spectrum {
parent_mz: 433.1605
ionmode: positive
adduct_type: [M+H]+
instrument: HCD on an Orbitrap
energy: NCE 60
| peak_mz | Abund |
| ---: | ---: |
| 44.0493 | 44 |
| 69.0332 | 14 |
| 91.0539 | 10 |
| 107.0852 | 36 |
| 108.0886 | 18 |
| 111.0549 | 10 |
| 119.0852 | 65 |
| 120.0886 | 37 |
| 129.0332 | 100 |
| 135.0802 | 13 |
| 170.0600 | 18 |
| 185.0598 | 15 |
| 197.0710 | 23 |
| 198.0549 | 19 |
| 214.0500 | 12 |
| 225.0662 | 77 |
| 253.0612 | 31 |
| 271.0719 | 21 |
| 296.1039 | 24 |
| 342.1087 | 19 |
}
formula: C22H20N6O4
smiles: Cc1cnc(NC(=O)c2cc(Oc3cnc(C(=O)N(C)C)nc3)c3cc(C)oc3c2)cn1
